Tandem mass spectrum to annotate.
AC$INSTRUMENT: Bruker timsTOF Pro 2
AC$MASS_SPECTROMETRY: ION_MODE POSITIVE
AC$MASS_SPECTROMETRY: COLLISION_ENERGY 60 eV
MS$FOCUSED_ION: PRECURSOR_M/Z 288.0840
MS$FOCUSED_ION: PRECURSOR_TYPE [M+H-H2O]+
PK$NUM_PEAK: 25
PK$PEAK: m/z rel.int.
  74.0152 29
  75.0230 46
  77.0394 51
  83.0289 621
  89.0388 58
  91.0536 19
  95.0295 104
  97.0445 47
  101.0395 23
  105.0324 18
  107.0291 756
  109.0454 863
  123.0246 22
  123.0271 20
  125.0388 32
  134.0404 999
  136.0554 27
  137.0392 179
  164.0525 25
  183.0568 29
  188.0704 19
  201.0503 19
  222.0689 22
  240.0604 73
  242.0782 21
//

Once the [M+H-H2O]+ adduct is accounted for, M = 288.0840 + 17.0033 = 305.0873 Da.
Formula: C16H13F2NO3, +3.1 ppm, RDBE 10 (one of 48 candidates at 10 ppm).
Observed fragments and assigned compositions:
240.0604 C15H8F2N+, loss of CH4O2
137.0392 C8H6FO+, loss of C8H6FNO
134.0404 C8H5FN+, loss of C8H7FO2
109.0454 C7H6F+, loss of C9H6FNO2; fluorobenzyl
107.0291 C7H4F+, loss of C9H8FNO2
97.0445 C6H6F+, loss of C10H6FNO2
95.0295 C6H4F+, loss of C10H8FNO2
89.0388 C7H5+, loss of C9H7F2NO2
75.0230 C6H3+, loss of C10H9F2NO2
Substructure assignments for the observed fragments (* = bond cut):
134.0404 *Cc1cc(F)ccc1C#N
109.0454 *Cc1cc(F)ccc1*
107.0291 *Cc1cc(F)ccc1*
97.0445 *c1ccc(F)cc1*
Note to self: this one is N#Cc1ccc(F)cc1COc1c(CO)cc(F)cc1CO, C16H13F2NO3.
